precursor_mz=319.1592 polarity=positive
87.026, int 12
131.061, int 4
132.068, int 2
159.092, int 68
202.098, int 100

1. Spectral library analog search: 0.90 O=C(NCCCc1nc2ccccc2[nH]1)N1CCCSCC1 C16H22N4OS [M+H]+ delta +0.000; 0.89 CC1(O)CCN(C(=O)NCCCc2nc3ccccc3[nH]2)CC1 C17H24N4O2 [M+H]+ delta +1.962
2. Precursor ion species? [M+H]+
3. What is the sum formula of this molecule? C16H22N4OS
4. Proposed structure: [nH]1c(CCCNC(=O)N(C)C2CCSC2)nc2ccccc12
5. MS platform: Bruker timsTOF Pro 2
6. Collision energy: 40 eV
7. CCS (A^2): 179.7
